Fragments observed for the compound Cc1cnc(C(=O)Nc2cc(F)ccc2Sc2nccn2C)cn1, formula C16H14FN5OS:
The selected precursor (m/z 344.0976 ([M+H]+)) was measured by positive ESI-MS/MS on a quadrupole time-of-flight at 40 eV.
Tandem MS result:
{71.990, 186}
{93.045, 999}
{113.017, 659}
{121.040, 103}
{250.045, 388}
{262.045, 94}
{294.115, 444}
{326.087, 176}
CCS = 177.5
